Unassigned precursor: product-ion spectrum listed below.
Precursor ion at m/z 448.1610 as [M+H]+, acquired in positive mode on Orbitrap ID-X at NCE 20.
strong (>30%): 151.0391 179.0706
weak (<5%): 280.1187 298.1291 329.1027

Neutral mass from [M+H]+: 448.1610 - 1.0073 = 447.1537 Da.
The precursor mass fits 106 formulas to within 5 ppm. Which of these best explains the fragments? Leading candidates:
C23H29NO4S2 -0.2 ppm, 100%
C15H25N7O7S +0.2 ppm, 100%
C18H22ClN9O3 +0.7 ppm, 100%
C23H21N5O5 -1.2 ppm, 100%
C22H25NO9 +1.8 ppm, 100%
Fragment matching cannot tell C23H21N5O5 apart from C22H25NO9; the correct formula is C22H25NO9 (+1.8 ppm, RDBE 11).
Identify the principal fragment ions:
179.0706 C10H11O3+, loss of C12H15NO6
151.0391 C8H7O3+, loss of C14H19NO6
Answer: C22H25NO9, Cc1cc(OC(=O)c2c(C)c(C)c(O)c(C)c2O)cc(O)c1C(=O)NC(C(=O)O)C(C)O
Class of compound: Phenylpropanoids and polyketides / Depsides and depsidones
